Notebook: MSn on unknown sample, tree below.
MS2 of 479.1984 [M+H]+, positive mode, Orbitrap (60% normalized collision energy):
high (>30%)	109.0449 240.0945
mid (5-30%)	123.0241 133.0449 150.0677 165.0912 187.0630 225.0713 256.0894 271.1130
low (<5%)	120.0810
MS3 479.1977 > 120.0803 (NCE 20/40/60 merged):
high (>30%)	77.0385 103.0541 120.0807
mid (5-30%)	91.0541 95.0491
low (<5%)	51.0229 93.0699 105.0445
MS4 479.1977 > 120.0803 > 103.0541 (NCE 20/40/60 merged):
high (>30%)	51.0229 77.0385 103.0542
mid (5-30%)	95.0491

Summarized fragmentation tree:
C27H28FN2O5+ -(C19H18FNO5)-> C8H10N+ -(H3N)-> C8H7+
Formula	C27H27FN2O5
Smiles	COc1cc2c(cc1OC)C(c1ccc(F)cc1)N(C(=O)NC(Cc1ccccc1)C(=O)O)CC2
